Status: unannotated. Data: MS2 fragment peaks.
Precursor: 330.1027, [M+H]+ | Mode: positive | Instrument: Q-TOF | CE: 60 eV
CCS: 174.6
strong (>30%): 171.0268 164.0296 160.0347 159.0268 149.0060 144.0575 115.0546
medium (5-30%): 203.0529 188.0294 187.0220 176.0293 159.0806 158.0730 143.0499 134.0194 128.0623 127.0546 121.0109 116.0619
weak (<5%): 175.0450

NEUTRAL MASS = 329.0946
PRECURSOR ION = C15H16N5O2S+
FRAGMENTS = 171.0268 C11H7S+, 160.0347 C10H8S+, 159.0268 C10H7S+
FORMULA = C15H15N5O2S
RDBE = 11
GROUPS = amide, methoxy, benzene ring, thiophene
SMILES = COc1ccc(-c2csc(CNC(=O)Cn3cnnn3)c2)cc1
NAME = N-{[4-(4-methoxyphenyl)thiophen-2-yl]methyl}-2-(1H-1,2,3,4-tetrazol-1-yl)acetamide
